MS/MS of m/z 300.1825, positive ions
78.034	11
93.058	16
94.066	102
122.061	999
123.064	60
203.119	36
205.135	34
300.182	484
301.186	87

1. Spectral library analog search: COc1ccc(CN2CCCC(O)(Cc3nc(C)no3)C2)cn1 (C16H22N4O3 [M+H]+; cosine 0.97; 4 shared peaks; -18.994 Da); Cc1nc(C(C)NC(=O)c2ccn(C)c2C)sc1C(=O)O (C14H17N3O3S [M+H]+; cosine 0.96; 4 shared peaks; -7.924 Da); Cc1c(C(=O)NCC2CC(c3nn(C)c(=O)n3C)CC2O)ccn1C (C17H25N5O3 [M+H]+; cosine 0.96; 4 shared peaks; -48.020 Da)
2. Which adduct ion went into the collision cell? [M+H]+
3. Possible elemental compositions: C16H21N5O (+2.0 ppm), C12H26FNO6 (+2.7 ppm), C9H26N5O4P (+10.0 ppm); 17 CHNOPSFCl formulas within 10 ppm
4. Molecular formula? C16H21N5O
5. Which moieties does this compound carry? methoxy; tertiary amine; pyridine; piperidine
6. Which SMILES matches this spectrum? COc1ccc(CN2CCC(Nc3cccnn3)CC2)cn1
7. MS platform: Bruker timsTOF Pro 2
8. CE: stepped 20/40/60 eV
9. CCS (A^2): 170.2
